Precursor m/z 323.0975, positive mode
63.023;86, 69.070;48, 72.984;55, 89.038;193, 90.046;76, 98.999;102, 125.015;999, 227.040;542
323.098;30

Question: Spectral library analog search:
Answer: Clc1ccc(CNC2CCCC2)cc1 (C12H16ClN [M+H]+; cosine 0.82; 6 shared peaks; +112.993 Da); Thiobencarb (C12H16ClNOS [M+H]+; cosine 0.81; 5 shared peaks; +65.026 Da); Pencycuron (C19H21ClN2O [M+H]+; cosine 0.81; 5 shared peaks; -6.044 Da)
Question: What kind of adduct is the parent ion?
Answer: [M+H]+
Question: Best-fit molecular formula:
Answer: C16H19ClN2OS
Question: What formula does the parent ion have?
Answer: C16H20ClN2OS+
Question: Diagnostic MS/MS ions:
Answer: 125.015 = chlorobenzyl
Question: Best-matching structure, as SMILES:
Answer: O=C(C1CCCC1)N1CCN=C1SCc1ccc(Cl)cc1
Question: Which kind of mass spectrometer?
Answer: Orbitrap ID-X, MSn scans merged into one pseudo-MS2
Question: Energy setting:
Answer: stepped or merged NCE 20/30/40/60
